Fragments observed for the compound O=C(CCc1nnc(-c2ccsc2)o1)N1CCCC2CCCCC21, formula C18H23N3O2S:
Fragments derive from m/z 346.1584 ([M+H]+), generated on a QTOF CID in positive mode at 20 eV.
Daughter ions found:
140.1444:173[C9H18N+] 207.0231:994 209.0200:57 346.1592:999[C18H24N3O2S+]
